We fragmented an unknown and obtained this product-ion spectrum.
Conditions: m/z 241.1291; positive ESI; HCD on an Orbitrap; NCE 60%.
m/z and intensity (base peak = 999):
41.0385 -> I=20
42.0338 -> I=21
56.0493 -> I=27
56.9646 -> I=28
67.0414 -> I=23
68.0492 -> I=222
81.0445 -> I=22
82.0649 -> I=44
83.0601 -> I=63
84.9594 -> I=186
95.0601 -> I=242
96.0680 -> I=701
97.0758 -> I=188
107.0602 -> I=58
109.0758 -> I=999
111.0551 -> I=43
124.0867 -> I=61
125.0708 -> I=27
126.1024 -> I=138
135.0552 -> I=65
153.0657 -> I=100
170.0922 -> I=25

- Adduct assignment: [M+H]+
- What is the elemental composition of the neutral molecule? C10H16N4O3
- Output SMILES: Cn1cncc1CC(NC(=O)CCN)C(=O)O
- Title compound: Anserine
